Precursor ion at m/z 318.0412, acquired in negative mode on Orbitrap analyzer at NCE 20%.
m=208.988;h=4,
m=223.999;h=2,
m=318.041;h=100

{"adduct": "[M-H]-", "formula": "C13H12F3NO3S", "fragments": "208.988 C7H4F3O2S-", "smiles": "O=S(=O)(NCCc1ccoc1)c1cccc(C(F)(F)F)c1"}
